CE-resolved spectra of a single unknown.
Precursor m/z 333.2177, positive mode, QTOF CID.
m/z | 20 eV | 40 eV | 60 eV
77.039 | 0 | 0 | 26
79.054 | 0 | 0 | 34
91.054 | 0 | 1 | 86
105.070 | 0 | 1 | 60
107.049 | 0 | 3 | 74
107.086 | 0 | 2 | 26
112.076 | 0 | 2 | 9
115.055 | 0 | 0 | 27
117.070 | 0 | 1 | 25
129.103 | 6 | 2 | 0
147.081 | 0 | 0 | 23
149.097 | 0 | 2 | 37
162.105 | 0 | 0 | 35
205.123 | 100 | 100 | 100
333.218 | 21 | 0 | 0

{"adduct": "[M+H]+", "fragments": "205.123 C13H17O2+; 162.105 C11H14O+; 147.081 C10H11O+; 117.070 C9H9+; 115.055 C9H7+; 107.086 C8H11+; 105.070 C8H9+; 91.054 C7H7+", "formula": "C19H28N2O3", "smiles": "CC(C)c1cc(C(=O)NC2CCC(=O)N(C)C2)c(O)c(C(C)C)c1"}
